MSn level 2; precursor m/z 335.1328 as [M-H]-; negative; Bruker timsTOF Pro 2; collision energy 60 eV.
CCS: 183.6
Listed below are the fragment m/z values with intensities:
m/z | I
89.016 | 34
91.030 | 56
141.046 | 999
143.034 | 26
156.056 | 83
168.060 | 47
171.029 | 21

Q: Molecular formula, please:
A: C16H18F2N4O2
Q: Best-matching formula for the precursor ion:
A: C16H17F2N4O2-
Q: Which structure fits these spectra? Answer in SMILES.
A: CCOC1CN(C(=O)Nc2cnn(-c3ccccc3)c2C(F)F)C1
